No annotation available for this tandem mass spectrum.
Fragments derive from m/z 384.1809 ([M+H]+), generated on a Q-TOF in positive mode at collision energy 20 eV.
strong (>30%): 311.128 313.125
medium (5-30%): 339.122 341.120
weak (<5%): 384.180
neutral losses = C2H7N (dimethylamine or ethylamine) to 339.122
formula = C17H26ClN5O3
smiles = C1COCCN1c1ncc(Cl)c(C(=O)NC(CC(C)C)C(=O)N(C)C)n1
